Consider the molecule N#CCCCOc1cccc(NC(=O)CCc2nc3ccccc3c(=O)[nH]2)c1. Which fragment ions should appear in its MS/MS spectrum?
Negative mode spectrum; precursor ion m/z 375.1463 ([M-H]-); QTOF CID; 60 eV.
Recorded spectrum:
199.0518 2
171.0569 100
169.0413 2
108.0463 32
107.0383 13
Ion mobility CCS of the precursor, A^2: 190.2
